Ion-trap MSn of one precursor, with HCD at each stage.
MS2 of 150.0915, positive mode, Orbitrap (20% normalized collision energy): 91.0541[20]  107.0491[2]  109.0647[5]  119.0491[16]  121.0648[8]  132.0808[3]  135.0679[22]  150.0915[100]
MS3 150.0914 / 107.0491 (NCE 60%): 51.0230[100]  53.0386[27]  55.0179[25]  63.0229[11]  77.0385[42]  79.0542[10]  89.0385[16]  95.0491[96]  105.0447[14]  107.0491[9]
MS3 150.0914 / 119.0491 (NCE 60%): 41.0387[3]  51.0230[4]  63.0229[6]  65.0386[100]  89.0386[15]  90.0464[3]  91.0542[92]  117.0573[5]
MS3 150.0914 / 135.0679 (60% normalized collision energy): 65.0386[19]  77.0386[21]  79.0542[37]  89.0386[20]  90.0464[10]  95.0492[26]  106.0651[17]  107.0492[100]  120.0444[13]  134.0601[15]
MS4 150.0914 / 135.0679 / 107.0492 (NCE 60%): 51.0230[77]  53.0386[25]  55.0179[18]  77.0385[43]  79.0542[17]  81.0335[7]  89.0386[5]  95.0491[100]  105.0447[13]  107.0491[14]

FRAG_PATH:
C9H12NO+, minus C2H5N gives C7H7O+
C9H12NO+, minus CH5N gives C8H7O+
C9H12NO+, minus CH3 gives C8H9NO+, minus CH2N gives C7H7O+
Q: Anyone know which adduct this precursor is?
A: [M+H-H2O]+
Q: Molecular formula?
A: C9H13NO2
Q: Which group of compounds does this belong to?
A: 1-hydroxy-2-unsubstituted benzenoids
Q: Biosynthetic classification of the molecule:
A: Alkaloids / Tyrosine alkaloids
Q: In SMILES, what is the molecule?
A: CNCC(O)c1ccc(O)cc1
Q: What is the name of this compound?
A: (-)-Synephrine
